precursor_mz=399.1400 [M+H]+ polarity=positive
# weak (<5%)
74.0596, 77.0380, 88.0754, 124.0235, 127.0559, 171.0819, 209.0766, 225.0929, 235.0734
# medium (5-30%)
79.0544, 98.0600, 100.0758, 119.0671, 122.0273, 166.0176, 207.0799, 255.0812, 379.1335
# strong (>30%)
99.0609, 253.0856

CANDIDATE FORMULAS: C15H24F2N2O6S (+1.0 ppm), C18H20F6O3 (+2.7 ppm), C13H19ClF4N8 (-7.6 ppm); 160 CHNOPSFCl formulas within 10 ppm
FORMULA: C15H24F2N2O6S
FRAGMENTS: 379.1335 C15H24FN2O6S+, 207.0799 C7H15N2O3S+, 166.0176 C4H8NO4S+, 122.0273 C3H8NO2S+, 119.0671 C6H9F2+, 100.0758 C5H10NO+, 99.0609 C6H8F+, 79.0544 C6H7+
SMILES: CS(=O)(=O)N(CC(=O)O)CC1CN(C(=O)C2CCC(F)(F)CC2)CCO1
INSTRUMENT: Bruker timsTOF Pro 2
COLLISION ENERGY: 40 eV
CCS: 185.0
